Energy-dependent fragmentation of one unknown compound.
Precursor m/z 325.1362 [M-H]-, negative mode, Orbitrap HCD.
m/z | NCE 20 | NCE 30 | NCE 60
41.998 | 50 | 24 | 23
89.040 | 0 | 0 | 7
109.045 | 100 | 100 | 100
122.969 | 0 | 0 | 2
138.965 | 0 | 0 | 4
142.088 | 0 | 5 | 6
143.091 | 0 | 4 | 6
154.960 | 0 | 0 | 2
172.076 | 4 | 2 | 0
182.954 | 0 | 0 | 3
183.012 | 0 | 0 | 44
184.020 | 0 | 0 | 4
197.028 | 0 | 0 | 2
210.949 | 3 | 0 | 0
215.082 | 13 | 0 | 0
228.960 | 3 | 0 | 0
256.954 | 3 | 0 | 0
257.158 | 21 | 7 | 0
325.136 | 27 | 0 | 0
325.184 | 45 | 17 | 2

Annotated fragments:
215.082 C12H11N2O2-, 109.045 C7H6F-, 41.998 CNO-
What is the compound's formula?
C19H19FN2O2
Identify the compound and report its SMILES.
O=C(Cc1cccc(F)c1)NC1CCC(=O)NC1c1ccccc1
